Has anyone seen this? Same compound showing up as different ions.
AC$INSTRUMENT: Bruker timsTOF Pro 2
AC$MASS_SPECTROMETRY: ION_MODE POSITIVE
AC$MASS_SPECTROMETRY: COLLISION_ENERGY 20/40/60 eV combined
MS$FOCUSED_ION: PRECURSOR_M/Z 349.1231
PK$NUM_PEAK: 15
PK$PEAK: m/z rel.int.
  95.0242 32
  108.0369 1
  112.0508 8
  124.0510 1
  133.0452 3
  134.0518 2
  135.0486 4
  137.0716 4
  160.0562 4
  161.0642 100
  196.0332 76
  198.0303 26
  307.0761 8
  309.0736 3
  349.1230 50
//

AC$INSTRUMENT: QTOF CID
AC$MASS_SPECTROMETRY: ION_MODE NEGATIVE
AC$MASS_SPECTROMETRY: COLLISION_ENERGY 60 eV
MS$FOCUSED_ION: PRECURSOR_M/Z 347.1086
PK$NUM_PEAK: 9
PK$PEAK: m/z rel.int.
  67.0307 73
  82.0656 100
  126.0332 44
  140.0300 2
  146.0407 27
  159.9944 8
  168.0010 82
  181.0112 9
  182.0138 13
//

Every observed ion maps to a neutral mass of 348.1158 from 349.1231 as [M+H]+; 348.1159 from 347.1086 as [M-H]-.
formula: C17H18ClFN4O
fragments: from the [M+H]+ precursor, 307.0761 C14H13ClFN4O+, 196.0332 C10H8ClFN+, 161.0642 C10H8FN+, 112.0508 C4H6N3O+, 95.0242 C4H3N2O+
smiles: CCCn1nccc1C(=O)NCCc1c[nH]c2cc(F)c(Cl)cc12
